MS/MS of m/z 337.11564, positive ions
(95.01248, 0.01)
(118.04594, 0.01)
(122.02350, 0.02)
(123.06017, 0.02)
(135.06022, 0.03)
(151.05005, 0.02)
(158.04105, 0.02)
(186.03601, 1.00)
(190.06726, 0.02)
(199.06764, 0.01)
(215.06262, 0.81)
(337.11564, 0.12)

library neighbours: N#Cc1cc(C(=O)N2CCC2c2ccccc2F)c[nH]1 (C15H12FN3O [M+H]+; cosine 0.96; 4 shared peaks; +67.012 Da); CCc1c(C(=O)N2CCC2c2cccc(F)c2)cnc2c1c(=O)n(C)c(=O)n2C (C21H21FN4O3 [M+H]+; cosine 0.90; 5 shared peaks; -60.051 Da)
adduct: [M+H]+
neutral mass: 336.1086
candidate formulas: C17H15F3N2O2 (-0.6 ppm), C16H26Cl2OS (+0.7 ppm), C8H22Cl2N6O4 (+1.2 ppm), C9H17ClF4N6O (-1.4 ppm), C9H18Cl2N10 (-2.8 ppm); 43 CHNOPSFCl formulas within 5 ppm
formula: C17H15F3N2O2
precursor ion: C17H16F3N2O2+
fragments: 215.06262 C9H9F2N2O2+, 186.03601 C8H6F2NO2+, 135.06022 C9H8F+
smiles: O=C(c1ccc(OCC(F)F)nc1)N1CCC1c1cccc(F)c1
name: 2-(2,2-difluoroethoxy)-5-[2-(3-fluorophenyl)azetidine-1-carbonyl]pyridine
instrument: Orbitrap ID-X
collision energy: stepped or merged NCE 20/30/60
